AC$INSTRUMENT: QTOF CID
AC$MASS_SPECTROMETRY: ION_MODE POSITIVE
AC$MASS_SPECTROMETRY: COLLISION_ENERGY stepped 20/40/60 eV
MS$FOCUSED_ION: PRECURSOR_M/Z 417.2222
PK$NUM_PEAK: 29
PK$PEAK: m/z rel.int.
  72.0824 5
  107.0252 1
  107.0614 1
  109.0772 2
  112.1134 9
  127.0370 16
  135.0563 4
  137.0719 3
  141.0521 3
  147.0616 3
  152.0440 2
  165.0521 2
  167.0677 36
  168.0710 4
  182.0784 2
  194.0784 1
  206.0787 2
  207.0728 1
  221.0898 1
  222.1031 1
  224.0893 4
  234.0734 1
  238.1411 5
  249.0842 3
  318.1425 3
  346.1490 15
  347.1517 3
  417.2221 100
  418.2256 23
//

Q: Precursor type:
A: [M+H]+
Q: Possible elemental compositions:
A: C14H33ClN6O6 (-0.2 ppm), C15H28F4N6O3 (-2.4 ppm), C21H26F2N6O (+3.1 ppm), C24H33O4P (+7.9 ppm), C25H33FO2S (-8.7 ppm); 103 CHNOPSFCl formulas within 10 ppm
Q: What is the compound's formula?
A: C21H26F2N6O
Q: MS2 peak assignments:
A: 346.1490 C17H18F2N5O+; 238.1411 C14H18F2N+; 224.0893 C12H12F2NO+; 112.1134 C7H14N+; 72.0824 C4H10N+
Q: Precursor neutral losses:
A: C4H9N (pyrrolidine) to 346.1490
Q: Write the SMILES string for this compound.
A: N#CCCCn1cc(C(=O)NC(c2ccc(F)c(F)c2)C(C)(C)N2CCCC2)nn1
